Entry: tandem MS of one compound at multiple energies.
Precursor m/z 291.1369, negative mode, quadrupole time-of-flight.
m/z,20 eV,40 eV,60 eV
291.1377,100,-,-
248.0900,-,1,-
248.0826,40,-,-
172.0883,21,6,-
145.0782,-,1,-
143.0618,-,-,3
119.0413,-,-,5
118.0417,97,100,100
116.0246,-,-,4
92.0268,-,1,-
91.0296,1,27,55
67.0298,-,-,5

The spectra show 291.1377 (C16H15N6-) as the strongest signal at low energy, with 118.0417 (C6H4N3-) taking its place at high energy.
How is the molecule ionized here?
[M-H]-
Label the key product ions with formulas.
248.0826 C13H8N6-; 172.0883 C10H10N3-; 118.0417 C6H4N3-; 91.0296 C5H3N2-
Provide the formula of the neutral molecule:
C16H16N6
Which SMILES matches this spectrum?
c1cccn2c(C(Nc3ccc(C#N)cn3)C(C)C)nnc12
State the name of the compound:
6-[(2-methyl-1-{[1,2,4]triazolo[4,3-a]pyridin-3-yl}propyl)amino]pyridine-3-carbonitrile
